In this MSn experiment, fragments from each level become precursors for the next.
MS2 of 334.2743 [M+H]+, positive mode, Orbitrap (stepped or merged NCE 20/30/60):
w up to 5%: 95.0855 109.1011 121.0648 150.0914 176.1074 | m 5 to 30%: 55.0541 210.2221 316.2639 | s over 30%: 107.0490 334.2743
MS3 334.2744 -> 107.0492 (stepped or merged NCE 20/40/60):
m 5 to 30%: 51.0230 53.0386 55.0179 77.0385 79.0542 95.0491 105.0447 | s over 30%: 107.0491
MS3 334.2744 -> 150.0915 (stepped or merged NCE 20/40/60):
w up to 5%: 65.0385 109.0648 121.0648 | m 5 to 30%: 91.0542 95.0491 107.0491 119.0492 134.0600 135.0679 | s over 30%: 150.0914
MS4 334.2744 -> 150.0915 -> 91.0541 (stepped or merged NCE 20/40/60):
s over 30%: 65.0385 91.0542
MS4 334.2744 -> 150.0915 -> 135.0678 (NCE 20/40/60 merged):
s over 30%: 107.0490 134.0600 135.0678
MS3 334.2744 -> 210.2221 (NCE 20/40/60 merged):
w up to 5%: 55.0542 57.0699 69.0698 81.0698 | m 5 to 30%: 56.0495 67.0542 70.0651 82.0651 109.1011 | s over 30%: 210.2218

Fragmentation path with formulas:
C21H36NO2+ -(C14H29NO)-> C7H7O+
C21H36NO2+ -(C12H24O)-> C9H12NO+ -(C2H5NO)-> C7H7+
C21H36NO2+ -(C12H24O)-> C9H12NO+ -(CH3)-> C8H9NO+
C21H36NO2+ -(C7H8O2)-> C14H28N+
- what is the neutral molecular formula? C21H35NO2
- Compound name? 4-[(E)-3-Hydroxy-8,10-dimethyl-2-(methylamino)dodec-6-enyl]phenol
- Deduced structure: C(=CCCC(O)C(Cc1ccc(O)cc1)NC)C(C)CC(C)CC
